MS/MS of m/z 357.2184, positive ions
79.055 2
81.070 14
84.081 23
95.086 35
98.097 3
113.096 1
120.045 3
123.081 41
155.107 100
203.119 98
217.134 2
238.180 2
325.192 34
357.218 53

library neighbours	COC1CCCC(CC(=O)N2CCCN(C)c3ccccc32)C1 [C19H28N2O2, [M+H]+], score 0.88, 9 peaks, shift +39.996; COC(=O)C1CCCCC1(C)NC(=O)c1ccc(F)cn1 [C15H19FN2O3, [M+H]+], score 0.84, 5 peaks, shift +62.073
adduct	[M+H]+
formula	C21H28N2O3
neutral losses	CH4O (methanol) to 325.192
smiles	COC1CCCC(CC(=O)N2CCCCC2c2nc3ccccc3o2)C1
instrument	Bruker timsTOF Pro 2
collision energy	20 eV
ccs	189.5
